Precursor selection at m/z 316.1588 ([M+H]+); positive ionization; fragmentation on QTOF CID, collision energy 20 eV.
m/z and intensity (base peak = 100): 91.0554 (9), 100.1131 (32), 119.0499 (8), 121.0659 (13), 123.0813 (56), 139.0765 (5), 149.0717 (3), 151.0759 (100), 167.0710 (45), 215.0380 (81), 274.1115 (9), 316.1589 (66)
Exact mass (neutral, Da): 315.1504. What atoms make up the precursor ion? C15H26NO4S+. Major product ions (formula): 215.0380 C9H11O4S+, 151.0759 C9H11O2+, 123.0813 C8H11O+, 121.0659 C8H9O+, 100.1131 C6H14N+. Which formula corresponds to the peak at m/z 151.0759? C9H11O2+. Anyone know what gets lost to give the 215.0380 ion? C6H15N. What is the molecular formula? C15H25NO4S. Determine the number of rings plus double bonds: 4. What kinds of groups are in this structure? methoxy; sulfonamide; benzene ring. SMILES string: c1(OC)cc(S(=O)(=O)N(CCC)CCC)c(OC)cc1C.
